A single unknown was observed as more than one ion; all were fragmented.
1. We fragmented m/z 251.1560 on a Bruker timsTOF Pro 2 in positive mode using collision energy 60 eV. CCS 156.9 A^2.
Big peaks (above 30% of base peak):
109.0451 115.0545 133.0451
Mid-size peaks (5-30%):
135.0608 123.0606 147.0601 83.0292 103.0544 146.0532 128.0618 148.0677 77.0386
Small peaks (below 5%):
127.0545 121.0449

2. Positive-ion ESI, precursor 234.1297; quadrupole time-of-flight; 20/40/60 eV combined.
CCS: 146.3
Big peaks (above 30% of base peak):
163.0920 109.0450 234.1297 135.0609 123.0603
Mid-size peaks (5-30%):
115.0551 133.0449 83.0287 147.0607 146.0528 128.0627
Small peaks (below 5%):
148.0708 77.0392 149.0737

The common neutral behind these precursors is 250.1487 from 251.1560 as [M+H]+, 250.1490 from 234.1297 as [M+H-NH3]+.
Best-fit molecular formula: C14H19FN2O. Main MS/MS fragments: from the [M+H-NH3]+ precursor, 163.0920 C11H12F+, 135.0609 C9H8F+, 133.0449 C9H6F+, 123.0603 C8H8F+, 109.0450 C7H6F+. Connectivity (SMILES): CC1CC(c2ccccc2F)N(C(=O)CCN)C1.
